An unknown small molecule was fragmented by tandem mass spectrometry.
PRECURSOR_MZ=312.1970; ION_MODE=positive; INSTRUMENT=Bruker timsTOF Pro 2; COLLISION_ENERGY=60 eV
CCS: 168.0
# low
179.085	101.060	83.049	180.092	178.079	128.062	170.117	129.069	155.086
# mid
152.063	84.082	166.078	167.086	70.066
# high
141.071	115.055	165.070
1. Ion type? [M+H]+
2. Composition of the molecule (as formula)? C20H25NO2
3. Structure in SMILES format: O=C(O)CCCCN1CCCC1Cc1ccc2ccccc2c1
